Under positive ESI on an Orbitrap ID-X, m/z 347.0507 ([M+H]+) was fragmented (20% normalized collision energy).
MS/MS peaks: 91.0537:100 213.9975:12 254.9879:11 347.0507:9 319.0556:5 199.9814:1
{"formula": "C15H15BrN4O", "groups": "lactam; aniline nitrogen; benzene ring; piperazine; pyrimidine; aryl bromide", "smiles": "O=C1CN(c2ncc(Br)cn2)CCN1Cc1ccccc1"}
